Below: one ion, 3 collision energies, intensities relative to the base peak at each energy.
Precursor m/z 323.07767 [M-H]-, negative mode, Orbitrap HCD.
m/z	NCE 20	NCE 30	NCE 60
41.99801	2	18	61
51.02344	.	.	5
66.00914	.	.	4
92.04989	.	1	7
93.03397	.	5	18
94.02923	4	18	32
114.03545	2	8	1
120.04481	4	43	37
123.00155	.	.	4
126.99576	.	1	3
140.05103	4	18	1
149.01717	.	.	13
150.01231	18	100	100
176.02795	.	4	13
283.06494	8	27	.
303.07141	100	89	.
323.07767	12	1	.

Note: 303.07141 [C14H12FN4OS-] is the top peak at low CE, replaced by 150.01231 [C6H4N3S-] once the energy is high.
Annotated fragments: 303.07141 C14H12FN4OS-, 283.06494 C14H11N4OS-, 176.02795 C8H6N3S-, 150.01231 C6H4N3S-, 149.01717 C7H5N2S-, 120.04481 C7H6NO-, 94.02923 C5H4NO-, 93.03397 C6H5O-. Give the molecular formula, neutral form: C14H14F2N4OS. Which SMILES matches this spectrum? O=C(NC1CN(c2ncnc3ccsc23)C1)C1CC(F)(F)C1.
